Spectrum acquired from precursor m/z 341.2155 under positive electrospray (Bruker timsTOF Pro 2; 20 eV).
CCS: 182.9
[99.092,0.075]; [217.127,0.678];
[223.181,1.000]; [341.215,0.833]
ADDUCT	[M+H]+
NEUTRAL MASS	340.2075
FORMULA	C17H26F2N4O
FRAGMENTS	223.181 C13H23N2O+; 217.127 C9H15F2N4+; 99.092 C5H11N2+
SMILES	CC1(CC(=O)N2CCN(Cc3nccn3C(F)F)CC2)CCCC1
NAME	1-(4-{[1-(difluoromethyl)-1H-imidazol-2-yl]methyl}piperazin-1-yl)-2-(1-methylcyclopentyl)ethan-1-one
